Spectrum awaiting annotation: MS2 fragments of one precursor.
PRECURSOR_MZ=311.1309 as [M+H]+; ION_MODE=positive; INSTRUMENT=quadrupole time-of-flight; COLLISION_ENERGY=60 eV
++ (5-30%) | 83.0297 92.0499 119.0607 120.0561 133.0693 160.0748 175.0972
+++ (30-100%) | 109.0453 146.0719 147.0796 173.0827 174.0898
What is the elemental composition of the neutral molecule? C17H15FN4O. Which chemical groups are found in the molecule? amide; benzene ring; aryl fluoride. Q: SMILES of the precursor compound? Cn1cnnc1-c1cccc(NC(=O)Cc2ccccc2F)c1.
